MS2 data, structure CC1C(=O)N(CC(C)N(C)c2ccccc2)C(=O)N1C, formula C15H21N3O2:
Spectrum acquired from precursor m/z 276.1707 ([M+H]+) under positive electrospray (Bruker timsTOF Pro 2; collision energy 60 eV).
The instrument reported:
strong (>30%): 93.057 [C6H7N+] 84.044 [C4H6NO+] 106.065 [C7H8N+]
medium (5-30%): 84.080 [C5H10N+] 108.081 [C7H10N+] 110.085 [C6H10N2+] 77.039 [C6H5+] 132.081 [C9H10N+] 95.061 [C5H7N2+] 141.102 [C7H13N2O+]
weak (<5%): 112.076 [C6H10NO+] 109.076 [C6H9N2+] 102.055 118.065 [C8H8N+] 86.060 [C4H8NO+] 68.049 [C4H6N+]
